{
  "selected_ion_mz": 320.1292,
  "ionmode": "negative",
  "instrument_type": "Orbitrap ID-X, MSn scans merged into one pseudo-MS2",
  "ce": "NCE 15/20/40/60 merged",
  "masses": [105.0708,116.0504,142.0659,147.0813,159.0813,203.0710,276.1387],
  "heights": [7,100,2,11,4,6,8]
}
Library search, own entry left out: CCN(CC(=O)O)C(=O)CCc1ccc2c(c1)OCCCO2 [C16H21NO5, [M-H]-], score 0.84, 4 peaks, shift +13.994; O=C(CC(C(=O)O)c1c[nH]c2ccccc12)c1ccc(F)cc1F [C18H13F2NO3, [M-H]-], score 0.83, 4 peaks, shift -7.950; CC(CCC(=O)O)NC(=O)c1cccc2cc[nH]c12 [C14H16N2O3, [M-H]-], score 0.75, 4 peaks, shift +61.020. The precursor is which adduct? [M-H]-. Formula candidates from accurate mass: C20H19NO3 (-0.1 ppm), C12H23N3O5S (+2.0 ppm), C15H28ClNS2 (+4.1 ppm); 21 CHNOPSFCl formulas within 5 ppm. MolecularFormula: C20H19NO3. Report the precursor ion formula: C20H18NO3-. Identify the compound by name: Auxinole. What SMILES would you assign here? Cc1ccc(C(=O)CC(C(=O)O)c2c[nH]c3ccccc23)c(C)c1.
